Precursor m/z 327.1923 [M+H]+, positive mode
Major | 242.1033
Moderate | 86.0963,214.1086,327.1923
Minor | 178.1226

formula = C17H22N6O
fragments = 242.1033 C12H12N5O+; 214.1086 C11H12N5+; 86.0963 C5H12N+
groups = tertiary amine, piperidine, furan
smiles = Cc1nnc2ccc(NCC(c3ccco3)N3CCCCC3)nn12
instrument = Orbitrap ID-X
collision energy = NCE 20
